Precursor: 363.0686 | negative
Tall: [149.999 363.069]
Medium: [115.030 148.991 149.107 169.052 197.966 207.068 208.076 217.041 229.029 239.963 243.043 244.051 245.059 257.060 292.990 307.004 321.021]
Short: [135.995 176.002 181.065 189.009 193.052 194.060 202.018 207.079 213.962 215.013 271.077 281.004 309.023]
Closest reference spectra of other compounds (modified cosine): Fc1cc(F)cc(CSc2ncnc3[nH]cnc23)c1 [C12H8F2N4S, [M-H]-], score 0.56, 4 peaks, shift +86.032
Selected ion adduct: [M-H]-
What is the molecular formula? C16H17ClN4O2S
Seeing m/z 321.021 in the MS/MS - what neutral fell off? C3H6
Which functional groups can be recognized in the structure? aniline nitrogen, nitrile, sulfonamide, benzene ring, imidazole, aryl chloride
Proposed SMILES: CCc1nc(S(=O)(=O)Nc2ccc(Cl)cc2C#N)cn1CC1CC1
Common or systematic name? N-(4-chloro-2-cyanophenyl)-1-(cyclopropylmethyl)-2-ethyl-1H-imidazole-4-sulfonamide
MS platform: Bruker timsTOF Pro 2
Which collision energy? 40 eV
CCS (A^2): 187.6
